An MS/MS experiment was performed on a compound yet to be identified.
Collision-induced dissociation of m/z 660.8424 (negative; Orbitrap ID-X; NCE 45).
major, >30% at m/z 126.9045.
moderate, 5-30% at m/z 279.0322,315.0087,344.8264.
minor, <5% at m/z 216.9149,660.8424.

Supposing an [M-H]- ion, M works out to 660.8424 + 1.0073 = 661.8497 Da.
Elemental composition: C22H14Cl2I2N2O2, -3.8 ppm, RDBE 15.
Assign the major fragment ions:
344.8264 C6H3I2O-, loss of C16H10Cl2N2O
315.0087 C16H9Cl2N2O-, loss of C6H4I2O
279.0322 C16H8ClN2O-, loss of C6H5ClI2O
126.9045 I-, loss of C22H13Cl2IN2O2; iodide
Can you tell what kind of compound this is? Benzene and substituted derivatives / Diphenylacetonitriles
Identification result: Closantel (C22H14Cl2I2N2O2) with SMILES c1c(I)cc(C(=O)Nc2cc(Cl)c(C(C#N)c3ccc(Cl)cc3)cc2C)c(O)c1I.
